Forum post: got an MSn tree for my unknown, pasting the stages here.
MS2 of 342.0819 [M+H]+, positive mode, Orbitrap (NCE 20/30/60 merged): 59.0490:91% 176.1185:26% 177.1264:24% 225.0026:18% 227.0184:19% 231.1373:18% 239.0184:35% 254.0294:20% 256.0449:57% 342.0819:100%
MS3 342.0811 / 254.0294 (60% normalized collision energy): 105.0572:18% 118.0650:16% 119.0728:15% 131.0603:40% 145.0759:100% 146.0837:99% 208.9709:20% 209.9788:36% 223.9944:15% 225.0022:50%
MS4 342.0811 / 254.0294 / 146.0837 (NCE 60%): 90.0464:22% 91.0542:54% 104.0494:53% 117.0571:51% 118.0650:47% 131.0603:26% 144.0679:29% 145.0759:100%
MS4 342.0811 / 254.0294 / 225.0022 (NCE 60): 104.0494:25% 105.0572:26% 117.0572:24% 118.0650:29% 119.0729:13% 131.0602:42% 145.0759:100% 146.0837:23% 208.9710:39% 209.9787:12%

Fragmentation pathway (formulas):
C14H21BrN3O2+, minus C4H8O2 gives C10H13BrN3+, minus CH3BrN gives C9H10N2+
C14H21BrN3O2+, minus C4H8O2 gives C10H13BrN3+, minus CH3N gives C9H10BrN2+
Question: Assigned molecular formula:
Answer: C14H20BrN3O2
Question: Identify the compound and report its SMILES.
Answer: COC(C)C(=O)N1CCc2c(Br)cnc(N(C)C)c2C1
